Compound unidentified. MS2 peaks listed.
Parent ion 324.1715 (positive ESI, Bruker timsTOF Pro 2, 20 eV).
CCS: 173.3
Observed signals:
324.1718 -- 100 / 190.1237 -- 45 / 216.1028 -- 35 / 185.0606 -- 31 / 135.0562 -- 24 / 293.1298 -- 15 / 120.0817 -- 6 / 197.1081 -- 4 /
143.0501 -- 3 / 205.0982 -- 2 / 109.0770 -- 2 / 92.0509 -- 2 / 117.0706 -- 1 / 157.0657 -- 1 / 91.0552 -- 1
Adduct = [M+H]+
Formula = C19H21N3O2
Smiles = CN1C(=O)CCC(C(=O)NCc2cccnc2)C1c1ccccc1
